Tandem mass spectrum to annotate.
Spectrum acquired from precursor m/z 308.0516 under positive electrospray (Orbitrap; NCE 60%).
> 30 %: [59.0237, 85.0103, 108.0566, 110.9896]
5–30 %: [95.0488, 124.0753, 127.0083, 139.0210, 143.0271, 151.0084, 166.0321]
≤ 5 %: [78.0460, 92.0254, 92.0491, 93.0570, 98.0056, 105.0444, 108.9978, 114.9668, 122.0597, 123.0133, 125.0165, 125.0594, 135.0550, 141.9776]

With [M+H]+ as the ion type, we get M = 308.0516 - 1.0073 = 307.0443.
5 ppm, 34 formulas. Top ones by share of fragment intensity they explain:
C10H11F2N3O4S +1.6 ppm, 99%
C13H13N3O2S2 -1.9 ppm, 100%
C15H14ClNO2S +3.1 ppm, 83%
Candidate C13H13N3O2S2 preferred (-1.9 ppm, RDBE 9); candidates such as C10H11F2N3O4S achieve the same coverage only with more heteroatom kinds.
Interpreting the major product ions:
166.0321 C8H8NOS+, loss of C5H6N2OS
151.0084 C7H5NOS+, loss of C6H9N2OS
143.0271 C5H7N2OS+, loss of C8H7NOS
127.0083 C5H5NOS+, loss of C8H9N2OS
124.0753 C7H10NO+, loss of C6H4N2OS2
110.9896 C5H3OS+, loss of C8H11N3OS
95.0488 C6H7O+, loss of C7H7N3OS2
85.0103 C4H5S+, loss of C9H9N3O2S
59.0237 CH3N2O+, loss of C12H11NOS2
Annotated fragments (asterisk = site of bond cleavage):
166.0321 *C(=S)Nc1ccc(OC)cc1
151.0084 *Oc1ccc(NC(*)=S)cc1
143.0271 *NNC(=O)c1cccs1
127.0083 *NC(=O)c1cccs1
Best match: 1-(4-methoxyphenyl)-3-(thiophene-2-carbonylamino)thiourea (C13H13N3O2S2), SMILES COc1ccc(NC(=S)NNC(=O)c2cccs2)cc1
